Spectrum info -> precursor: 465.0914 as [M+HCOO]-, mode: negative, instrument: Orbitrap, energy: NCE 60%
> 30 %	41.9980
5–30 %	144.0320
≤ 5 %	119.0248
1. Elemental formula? C18H20N4O4S2
2. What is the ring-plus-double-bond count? 11
3. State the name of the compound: 5-[4-(DIMETHYLSULFAMOYL)PHENYL]-N-[1-(THIOPHEN-2-YL)PROPYL]-1,3,4-OXADIAZOLE-2-CARBOXAMIDE
4. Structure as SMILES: CCC(NC(=O)c1nnc(-c2ccc(S(=O)(=O)N(C)C)cc2)o1)c1cccs1
